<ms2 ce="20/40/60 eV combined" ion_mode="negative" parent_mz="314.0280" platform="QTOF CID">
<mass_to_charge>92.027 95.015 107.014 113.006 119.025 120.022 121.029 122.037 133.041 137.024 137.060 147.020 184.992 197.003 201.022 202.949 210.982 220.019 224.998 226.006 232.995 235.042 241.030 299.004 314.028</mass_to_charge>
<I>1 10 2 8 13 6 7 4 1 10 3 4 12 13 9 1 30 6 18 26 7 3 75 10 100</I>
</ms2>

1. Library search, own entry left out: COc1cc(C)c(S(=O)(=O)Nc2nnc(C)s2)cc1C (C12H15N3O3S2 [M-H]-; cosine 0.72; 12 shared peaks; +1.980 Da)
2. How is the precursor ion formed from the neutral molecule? [M-H]-
3. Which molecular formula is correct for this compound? C11H13N3O4S2
4. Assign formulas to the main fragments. 299.004 C10H9N3O4S2-, 201.022 C8H9O4S-, 184.992 C7H5O4S-, 121.029 C7H5O2-
5. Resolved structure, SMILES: COc1ccc(S(=O)(=O)Nc2nnc(C)s2)cc1OC
